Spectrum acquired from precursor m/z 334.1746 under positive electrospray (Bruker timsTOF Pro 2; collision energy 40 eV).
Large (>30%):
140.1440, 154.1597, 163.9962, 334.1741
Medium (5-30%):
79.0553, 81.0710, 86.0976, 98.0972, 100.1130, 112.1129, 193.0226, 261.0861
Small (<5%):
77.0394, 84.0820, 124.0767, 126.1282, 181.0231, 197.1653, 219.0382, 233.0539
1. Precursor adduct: [M+H]+
2. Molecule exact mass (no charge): 333.1664
3. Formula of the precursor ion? C15H23F3N3O2+
4. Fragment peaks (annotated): 163.9962 C5HF3NO2+; 154.1597 C10H20N+; 140.1440 C9H18N+
5. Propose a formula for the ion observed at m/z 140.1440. C9H18N+
6. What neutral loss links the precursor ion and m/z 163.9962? C10H22N2
7. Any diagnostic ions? 84.0820 = tetrahydropyridinium (piperidine type)
8. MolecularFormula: C15H22F3N3O2
9. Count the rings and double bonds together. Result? 5
10. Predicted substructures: amide; tertiary amine; piperidine; trifluoromethyl
11. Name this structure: N-[(1-butylpiperidin-2-yl)methyl]-5-(trifluoromethyl)-1,3-oxazole-4-carboxamide
12. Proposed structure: C1CCC(CNC(=O)c2ncoc2C(F)(F)F)N(CCCC)C1
